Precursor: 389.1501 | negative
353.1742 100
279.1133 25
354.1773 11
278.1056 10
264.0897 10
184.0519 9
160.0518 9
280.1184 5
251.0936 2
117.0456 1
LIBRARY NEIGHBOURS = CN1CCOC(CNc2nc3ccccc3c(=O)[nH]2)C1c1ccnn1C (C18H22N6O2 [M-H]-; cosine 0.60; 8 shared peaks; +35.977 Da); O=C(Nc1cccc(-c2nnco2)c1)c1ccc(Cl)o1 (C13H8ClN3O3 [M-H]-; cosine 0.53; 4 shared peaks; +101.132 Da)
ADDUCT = [M+Cl]-
FORMULA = C18H22N6O2
SMILES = CN1CCOC(CNc2nc3ccccc3c(=O)[nH]2)C1c1cncn1C
INSTRUMENT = Bruker timsTOF Pro 2
COLLISION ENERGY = stepped 20/40/60 eV
CCS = 192.0
